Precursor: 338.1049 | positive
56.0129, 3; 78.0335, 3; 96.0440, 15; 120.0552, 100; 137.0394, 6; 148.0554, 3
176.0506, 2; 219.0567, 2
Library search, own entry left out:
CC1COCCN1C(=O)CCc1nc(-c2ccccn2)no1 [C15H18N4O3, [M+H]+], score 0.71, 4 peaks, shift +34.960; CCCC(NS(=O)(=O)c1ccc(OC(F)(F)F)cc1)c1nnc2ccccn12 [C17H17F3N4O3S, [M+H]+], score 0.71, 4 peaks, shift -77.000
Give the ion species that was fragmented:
[M+H]+
Formulas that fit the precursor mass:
C17H12FN5O2 (+0.4 ppm), C14H16ClF4N3 (+2.2 ppm), C12H13ClFN9 (+2.9 ppm), C15H17FN3O3P (-4.5 ppm), C13H21Cl2N3O3 (+4.8 ppm); 35 CHNOPSFCl formulas within 5 ppm
Which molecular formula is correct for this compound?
C17H12FN5O2
Translate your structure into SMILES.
Cc1ccc(-c2nnc(Cc3nc(-c4ccccn4)no3)o2)cc1F
Which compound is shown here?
2-(5-{[5-(3-fluoro-4-methylphenyl)-1,3,4-oxadiazol-2-yl]methyl}-1,2,4-oxadiazol-3-yl)pyridine
MS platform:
Orbitrap ID-X
CE:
NCE 45%
